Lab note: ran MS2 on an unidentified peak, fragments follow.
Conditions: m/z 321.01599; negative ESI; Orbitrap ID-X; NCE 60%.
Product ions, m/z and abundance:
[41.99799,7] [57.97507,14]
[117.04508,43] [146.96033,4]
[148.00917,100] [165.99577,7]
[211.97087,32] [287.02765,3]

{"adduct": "[M-H]-", "formula": "C14H11FN2O2S2", "smiles": "S1(=O)(=O)N=C(SCc2ccc(F)cc2)Nc2ccccc21"}
